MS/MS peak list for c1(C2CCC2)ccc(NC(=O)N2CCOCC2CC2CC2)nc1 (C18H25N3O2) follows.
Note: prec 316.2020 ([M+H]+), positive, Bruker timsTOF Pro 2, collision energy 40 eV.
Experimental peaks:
strong (>30%): 147.056 175.087
medium (5-30%): 86.061 104.050
weak (<5%): 140.108 142.123 190.098
